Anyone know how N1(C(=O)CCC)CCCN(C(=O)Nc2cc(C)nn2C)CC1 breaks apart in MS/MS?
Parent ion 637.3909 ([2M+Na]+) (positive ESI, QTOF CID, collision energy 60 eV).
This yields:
330.1912 999
194.1278 50
193.1350 67
193.1304 233
